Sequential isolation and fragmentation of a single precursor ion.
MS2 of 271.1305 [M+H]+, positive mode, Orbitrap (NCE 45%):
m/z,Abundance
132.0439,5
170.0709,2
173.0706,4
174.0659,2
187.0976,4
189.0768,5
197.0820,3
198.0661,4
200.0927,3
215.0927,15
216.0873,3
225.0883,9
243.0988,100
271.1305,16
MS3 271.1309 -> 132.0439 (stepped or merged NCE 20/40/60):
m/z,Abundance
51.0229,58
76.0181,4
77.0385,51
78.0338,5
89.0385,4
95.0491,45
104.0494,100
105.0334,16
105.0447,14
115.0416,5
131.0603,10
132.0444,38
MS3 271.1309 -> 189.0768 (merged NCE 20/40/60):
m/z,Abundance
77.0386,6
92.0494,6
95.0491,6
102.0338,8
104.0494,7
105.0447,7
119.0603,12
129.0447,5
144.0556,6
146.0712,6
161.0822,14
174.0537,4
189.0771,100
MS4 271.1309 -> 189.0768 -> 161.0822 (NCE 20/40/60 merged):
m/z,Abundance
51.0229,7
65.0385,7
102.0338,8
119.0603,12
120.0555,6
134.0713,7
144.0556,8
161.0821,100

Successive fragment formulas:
C13H15N6O+ -(C4H6N2)-> C9H9N4O+ -(CO)-> C8H9N4+
Anyone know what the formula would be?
C13H14N6O
Which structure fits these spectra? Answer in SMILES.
CCn1c(=O)c(-c2ccn[nH]2)cc2c(C)nc(N)nc21
Library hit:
voxtalisib
